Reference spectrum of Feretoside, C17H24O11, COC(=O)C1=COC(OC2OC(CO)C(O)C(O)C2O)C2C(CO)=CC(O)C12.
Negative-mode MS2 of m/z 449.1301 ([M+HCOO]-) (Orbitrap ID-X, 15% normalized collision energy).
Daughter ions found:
strong (>30%): 241.0707
medium (5-30%): 44.9976 139.0392
weak (<5%): 403.1237 449.1292
